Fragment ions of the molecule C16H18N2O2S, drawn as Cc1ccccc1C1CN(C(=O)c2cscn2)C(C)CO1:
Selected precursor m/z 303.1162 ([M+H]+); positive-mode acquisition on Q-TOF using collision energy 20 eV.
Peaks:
strong (>30%): 169.0440 303.1169
medium (5-30%): 111.0017 111.9857 170.0282 174.1286 245.0753
weak (<5%): 119.0861 157.1023 227.0646 285.1066
CCS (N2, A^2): 169.2
